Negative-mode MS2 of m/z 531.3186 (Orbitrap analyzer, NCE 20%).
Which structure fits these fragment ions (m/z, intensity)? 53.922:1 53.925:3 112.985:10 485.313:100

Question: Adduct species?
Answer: [M+HCOO]-
Question: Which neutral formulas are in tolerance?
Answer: C27H42N4O4 (-0.4 ppm), C27H50O3S2 (+0.5 ppm), C26H46O8 (+2.3 ppm); 42 CHNOPSFCl formulas within 5 ppm
Question: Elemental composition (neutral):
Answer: C27H42N4O4
Question: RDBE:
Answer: 9
Question: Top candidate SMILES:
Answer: CCOC(=O)c1c(C)[nH]c(C(=O)N2CCC(CC(=O)N3CCN(C4CCCCC4)CC3)CC2)c1C
